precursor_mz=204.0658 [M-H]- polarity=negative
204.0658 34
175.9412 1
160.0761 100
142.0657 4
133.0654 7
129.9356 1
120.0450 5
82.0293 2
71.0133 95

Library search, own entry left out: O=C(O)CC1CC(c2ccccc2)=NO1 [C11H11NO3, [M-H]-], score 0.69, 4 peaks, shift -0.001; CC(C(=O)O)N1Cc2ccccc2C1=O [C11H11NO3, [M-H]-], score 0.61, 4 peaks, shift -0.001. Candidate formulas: C6H12ClN5O (+0.2 ppm), C5H12N5O2P (+1.0 ppm), C6H11F4NO2 (+2.4 ppm), C9H13F2NS (-2.9 ppm), C11H11NO3 (-4.0 ppm). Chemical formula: C11H11NO3. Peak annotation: 160.0761 C10H10NO-, 142.0657 C10H8N-, 133.0654 C9H9O-, 120.0450 C7H6NO-, 71.0133 C3H3O2-. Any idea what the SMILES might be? C(=O)(c1ccccc1)N1CCC1C(=O)O. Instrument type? Orbitrap ID-X. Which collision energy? 15% (normalized).
